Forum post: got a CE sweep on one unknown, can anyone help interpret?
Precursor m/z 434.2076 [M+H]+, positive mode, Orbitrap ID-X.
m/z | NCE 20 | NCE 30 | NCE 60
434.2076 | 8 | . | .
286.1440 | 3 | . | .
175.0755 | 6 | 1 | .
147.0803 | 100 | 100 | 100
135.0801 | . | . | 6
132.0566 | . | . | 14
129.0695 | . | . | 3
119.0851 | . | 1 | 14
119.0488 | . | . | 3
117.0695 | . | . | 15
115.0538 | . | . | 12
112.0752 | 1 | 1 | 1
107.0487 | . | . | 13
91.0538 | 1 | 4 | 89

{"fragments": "147.0803 C10H11O+, 119.0851 C9H11+, 117.0695 C9H9+, 115.0538 C9H7+, 107.0487 C7H7O+, 91.0538 C7H7+", "formula": "C25H27N3O4", "smiles": "COc1ccc(C2(C(=O)N3CCCC(c4noc(-c5cccc(OC)c5)n4)C3)CC2)cc1", "name": "3-[5-(3-METHOXYPHENYL)-1,2,4-OXADIAZOL-3-YL]-1-[1-(4-METHOXYPHENYL)CYCLOPROPANECARBONYL]PIPERIDINE"}
